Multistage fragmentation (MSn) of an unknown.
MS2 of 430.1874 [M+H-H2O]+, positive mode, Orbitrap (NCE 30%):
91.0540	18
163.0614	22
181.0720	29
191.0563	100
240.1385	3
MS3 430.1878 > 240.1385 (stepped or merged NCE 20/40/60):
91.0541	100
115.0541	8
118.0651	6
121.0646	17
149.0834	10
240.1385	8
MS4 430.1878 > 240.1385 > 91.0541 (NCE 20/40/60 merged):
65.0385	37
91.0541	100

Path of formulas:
C24H24N5O3+ -(C8H6N4O2)-> C16H18NO+ -(C9H11NO)-> C7H7+
Elemental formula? C24H25N5O4. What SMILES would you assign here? COc1cccc(C(O)CN(Cc2ccccc2)C(=O)Cn2cnc3c(cnn3C)c2=O)c1.
